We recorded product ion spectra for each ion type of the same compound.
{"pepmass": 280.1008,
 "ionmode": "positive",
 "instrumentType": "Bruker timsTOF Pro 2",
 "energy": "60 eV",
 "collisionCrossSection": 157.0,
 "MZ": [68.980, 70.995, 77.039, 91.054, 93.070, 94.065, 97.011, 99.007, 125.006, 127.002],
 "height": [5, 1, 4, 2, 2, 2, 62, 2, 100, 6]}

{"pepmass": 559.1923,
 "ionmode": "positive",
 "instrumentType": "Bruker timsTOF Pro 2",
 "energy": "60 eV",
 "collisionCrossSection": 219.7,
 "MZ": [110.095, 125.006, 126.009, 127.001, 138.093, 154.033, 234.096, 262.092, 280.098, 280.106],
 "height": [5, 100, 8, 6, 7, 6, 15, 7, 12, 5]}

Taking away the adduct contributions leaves 279.0935 from 280.1008 as [M+H]+, 279.0925 from 559.1923 as [2M+H]+.
Anyone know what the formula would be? C14H17NO3S
Q: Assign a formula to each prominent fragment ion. from the [M+H]+ precursor, 125.006 C6H5OS+; 97.011 C5H5S+; 77.039 C6H5+
Annotation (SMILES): c1(C)cscc1C(=O)N1CC2CCC1C(C(=O)O)C2
